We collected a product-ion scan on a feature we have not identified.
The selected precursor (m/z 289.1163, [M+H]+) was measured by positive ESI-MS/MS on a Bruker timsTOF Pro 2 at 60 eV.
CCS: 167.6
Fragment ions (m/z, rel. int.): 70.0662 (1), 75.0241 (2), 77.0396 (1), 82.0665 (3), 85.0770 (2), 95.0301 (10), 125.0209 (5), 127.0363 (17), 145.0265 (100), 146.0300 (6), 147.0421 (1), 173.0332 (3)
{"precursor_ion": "C13H16F3N2O2+", "formula": "C13H15F3N2O2", "rdbe": "6", "smiles": "NC1CCN(C(=O)COc2ccc(C(F)(F)F)cc2)C1", "name": "1-[(3R)-3-aminopyrrolidin-1-yl]-2-[4-(trifluoromethyl)phenoxy]ethan-1-one"}
